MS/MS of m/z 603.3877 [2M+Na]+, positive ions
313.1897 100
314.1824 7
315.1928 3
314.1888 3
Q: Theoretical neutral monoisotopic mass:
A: 290.1994
Q: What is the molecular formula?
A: C17H26N2O2
Q: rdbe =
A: 6
Q: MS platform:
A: Bruker timsTOF Pro 2
Q: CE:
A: 40 eV
Q: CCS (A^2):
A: 249.4
